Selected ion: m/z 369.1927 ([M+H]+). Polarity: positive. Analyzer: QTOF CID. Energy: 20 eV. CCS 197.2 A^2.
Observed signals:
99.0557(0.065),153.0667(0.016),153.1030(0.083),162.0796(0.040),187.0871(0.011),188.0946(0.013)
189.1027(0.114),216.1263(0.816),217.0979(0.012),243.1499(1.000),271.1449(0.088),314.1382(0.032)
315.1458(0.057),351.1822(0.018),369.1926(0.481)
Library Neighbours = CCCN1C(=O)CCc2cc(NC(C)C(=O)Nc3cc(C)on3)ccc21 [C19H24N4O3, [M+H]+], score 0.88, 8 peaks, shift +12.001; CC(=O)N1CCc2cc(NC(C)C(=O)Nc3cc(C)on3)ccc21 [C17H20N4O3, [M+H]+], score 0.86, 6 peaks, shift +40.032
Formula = C20H24N4O3
Fragments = 271.1449 C16H19N2O2+, 243.1499 C15H19N2O+, 216.1263 C13H16N2O+, 189.1027 C11H13N2O+, 99.0557 C4H7N2O+
Smiles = Cc1cc(NC(=O)C(C)Nc2ccc3c(c2)CCC(=O)N3CC2CC2)no1
